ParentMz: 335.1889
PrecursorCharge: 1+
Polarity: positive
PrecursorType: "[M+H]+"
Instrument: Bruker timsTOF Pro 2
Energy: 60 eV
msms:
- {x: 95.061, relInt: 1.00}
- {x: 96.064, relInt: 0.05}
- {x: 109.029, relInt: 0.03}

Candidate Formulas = C18H27N2O2P (+1.8 ppm), C17H23FN4O2 (+3.3 ppm), C22H23FN2 (-8.7 ppm); 30 CHNOPSFCl formulas within 10 ppm
Formula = C17H23FN4O2
Precursor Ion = C17H24FN4O2+
Fragments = 109.029 C6H5O2+
Rdbe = 8
Smiles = Cc1occc1C(=O)N(C)CC1CC(F)CN1Cc1cnn(C)c1
